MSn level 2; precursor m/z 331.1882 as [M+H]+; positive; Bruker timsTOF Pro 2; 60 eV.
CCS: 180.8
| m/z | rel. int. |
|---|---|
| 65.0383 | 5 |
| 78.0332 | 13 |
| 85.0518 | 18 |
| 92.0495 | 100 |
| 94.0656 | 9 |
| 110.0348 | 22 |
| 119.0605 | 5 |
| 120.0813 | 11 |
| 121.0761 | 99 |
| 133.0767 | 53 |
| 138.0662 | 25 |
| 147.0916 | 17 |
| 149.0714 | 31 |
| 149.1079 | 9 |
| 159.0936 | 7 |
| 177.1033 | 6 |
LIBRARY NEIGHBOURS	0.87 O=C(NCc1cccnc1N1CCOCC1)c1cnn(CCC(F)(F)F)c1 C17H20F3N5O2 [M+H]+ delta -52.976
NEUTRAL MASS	330.1804
CANDIDATE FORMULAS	C16H22N6O2 (+1.5 ppm), C10H24F2N6O4 (-5.4 ppm), C16H24F6 (+8.2 ppm), C16H27FN2O2S (+9.7 ppm); 36 CHNOPSFCl formulas within 10 ppm
FORMULA	C16H22N6O2
SMILES	CCn1cc(NC(=O)NCc2cccnc2N2CCOCC2)cn1
